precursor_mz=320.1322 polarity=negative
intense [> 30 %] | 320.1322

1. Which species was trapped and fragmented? [M-H]-
2. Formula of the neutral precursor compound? C15H17F2N5O
3. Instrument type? Orbitrap ID-X
4. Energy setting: NCE 20%
